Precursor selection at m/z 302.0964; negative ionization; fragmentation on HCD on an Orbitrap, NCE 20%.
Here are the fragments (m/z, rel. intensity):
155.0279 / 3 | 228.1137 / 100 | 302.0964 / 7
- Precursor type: [M-H]-
- What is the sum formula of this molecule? C15H17N3O2S
- Which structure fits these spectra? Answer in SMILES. Cc1ccc(C)c(NC(=O)CSc2nc(=O)cc(C)[nH]2)c1
